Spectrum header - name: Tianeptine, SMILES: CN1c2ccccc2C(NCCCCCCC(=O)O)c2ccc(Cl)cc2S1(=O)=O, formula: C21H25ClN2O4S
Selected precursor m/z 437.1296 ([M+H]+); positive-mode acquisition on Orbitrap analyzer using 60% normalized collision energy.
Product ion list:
228.0577 | 1.00 C14H11ClN+
193.0889 | 0.40
165.0702 | 0.20 C13H9+
122.0602 | 0.17
226.0422 | 0.13 C14H9ClN+
120.0445 | 0.13
213.0344 | 0.12
192.0812 | 0.10 C14H10N+
246.0143 | 0.10 C13H9ClNS+
170.9669 | 0.09 C7H4ClOS+
94.0652 | 0.09
227.0501 | 0.08
292.0200 | 0.06 C14H11ClNO2S+
239.0403 | 0.05 C11H12ClN2S+
211.0454 | 0.05 C13H9NS+
257.0063 | 0.05
